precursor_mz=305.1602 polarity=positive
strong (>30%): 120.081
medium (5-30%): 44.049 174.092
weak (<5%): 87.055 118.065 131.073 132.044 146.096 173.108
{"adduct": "[M+H]+", "neutral_mass": "304.1535", "formula": "C15H20N4O3", "fragments": "174.092 C11H12NO+, 146.096 C10H12N+, 120.081 C8H10N+, 118.065 C8H8N+, 44.049 C2H6N+", "groups": "amide; lactam; urea; benzene ring", "smiles": "Cc1ccc(N2CCC(NC(=O)C(C)NC(N)=O)C2=O)cc1", "instrument": "Orbitrap ID-X", "collision_energy": "NCE 60%"}
